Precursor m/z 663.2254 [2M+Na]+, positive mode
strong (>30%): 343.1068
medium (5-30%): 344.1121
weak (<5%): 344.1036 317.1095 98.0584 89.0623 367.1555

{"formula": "C16H17FN2O4", "fragments": "343.1068 C16H17FN2NaO4+", "smiles": "COc1cc(C(=O)NCC2CCOC2c2ccc(F)cc2)on1", "instrument": "Bruker timsTOF Pro 2", "collision_energy": "stepped 20/40/60 eV", "ccs": "245.6"}
